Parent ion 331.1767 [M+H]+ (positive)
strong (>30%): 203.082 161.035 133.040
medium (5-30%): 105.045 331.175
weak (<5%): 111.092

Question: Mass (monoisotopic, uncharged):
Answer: 330.1692
Question: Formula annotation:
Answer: C17H22N4O3
Question: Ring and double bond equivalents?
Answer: 9
Question: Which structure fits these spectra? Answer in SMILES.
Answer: CC(C)n1c(=O)[nH]c2ccc(C(=O)NC3CCC(C(N)=O)C3)cc21
Question: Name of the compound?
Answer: rac-N-[(1R,3S)-3-carbamoylcyclopentyl]-2-oxo-3-(propan-2-yl)-2,3-dihydro-1H-1,3-benzodiazole-5-carboxamide
Question: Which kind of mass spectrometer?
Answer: Bruker timsTOF Pro 2
Question: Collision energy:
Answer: stepped 20/40/60 eV
Question: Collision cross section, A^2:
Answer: 183.3
